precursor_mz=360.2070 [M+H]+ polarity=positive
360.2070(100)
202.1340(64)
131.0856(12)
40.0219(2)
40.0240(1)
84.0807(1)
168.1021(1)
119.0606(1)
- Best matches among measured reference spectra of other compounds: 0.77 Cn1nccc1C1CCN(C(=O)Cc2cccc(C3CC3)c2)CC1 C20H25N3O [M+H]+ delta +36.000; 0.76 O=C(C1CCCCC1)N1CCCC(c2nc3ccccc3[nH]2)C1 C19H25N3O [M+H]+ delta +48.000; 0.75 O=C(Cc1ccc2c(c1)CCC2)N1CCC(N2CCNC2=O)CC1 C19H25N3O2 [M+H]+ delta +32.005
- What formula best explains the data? C23H25N3O
- Identify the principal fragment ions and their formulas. 202.1340 C12H16N3+; 131.0856 C10H11+
- Lost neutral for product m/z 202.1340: C11H10O
- Groups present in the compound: amide, benzene ring, pyridine, piperidine
- Identified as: 4-{1H-pyrrolo[2,3-b]pyridin-3-yl}-1-(1,2,3,4-tetrahydronaphthalene-1-carbonyl)piperidine
- Can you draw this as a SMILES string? O=C(C1CCCc2ccccc21)N1CCC(c2c[nH]c3ncccc23)CC1
- Which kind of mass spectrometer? Orbitrap ID-X
- Energy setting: 20% (normalized)
